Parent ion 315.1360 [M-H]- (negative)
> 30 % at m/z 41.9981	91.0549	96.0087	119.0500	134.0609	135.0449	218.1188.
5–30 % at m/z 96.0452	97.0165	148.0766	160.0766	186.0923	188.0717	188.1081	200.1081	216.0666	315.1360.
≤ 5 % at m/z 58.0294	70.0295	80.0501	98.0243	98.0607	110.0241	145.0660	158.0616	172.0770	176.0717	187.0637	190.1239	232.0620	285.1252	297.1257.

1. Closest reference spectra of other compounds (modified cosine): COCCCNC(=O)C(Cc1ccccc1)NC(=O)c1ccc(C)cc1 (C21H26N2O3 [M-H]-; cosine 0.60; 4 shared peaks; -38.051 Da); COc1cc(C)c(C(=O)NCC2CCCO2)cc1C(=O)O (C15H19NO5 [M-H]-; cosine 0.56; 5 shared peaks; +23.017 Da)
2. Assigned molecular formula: C17H20N2O4
3. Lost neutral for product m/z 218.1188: C4H3NO2
4. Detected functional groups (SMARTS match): amide; imide; alcohol; benzene ring; pyrrolidine
5. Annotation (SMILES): C1CC(CO)N(C(=O)c2ccc(CC3CC(=O)NC3=O)cc2)C1
6. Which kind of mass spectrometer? Orbitrap ID-X
7. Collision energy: NCE 45%
